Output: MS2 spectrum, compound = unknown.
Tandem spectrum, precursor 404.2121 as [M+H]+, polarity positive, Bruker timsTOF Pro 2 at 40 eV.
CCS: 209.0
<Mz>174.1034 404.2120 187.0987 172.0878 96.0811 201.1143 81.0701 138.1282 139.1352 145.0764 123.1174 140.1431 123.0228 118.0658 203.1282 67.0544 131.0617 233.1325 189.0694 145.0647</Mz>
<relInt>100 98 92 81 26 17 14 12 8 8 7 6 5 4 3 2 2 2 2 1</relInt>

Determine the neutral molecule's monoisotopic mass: 403.2042. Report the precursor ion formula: C20H30N5O2S+. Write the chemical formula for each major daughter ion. 187.0987 C10H11N4+; 174.1034 C10H12N3+; 172.0878 C10H10N3+. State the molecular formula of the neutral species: C20H29N5O2S. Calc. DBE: 9. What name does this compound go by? N-methyl-N-{1-[4-(1H-1,2,4-triazol-1-yl)phenyl]ethyl}-decahydroquinoline-1-sulfonamide. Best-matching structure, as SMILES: CC(c1ccc(-n2cncn2)cc1)N(C)S(=O)(=O)N1CCCC2CCCCC21.
